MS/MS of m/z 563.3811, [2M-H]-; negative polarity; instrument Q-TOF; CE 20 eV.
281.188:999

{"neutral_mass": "282.1943", "formula": "C15H26N2O3"}
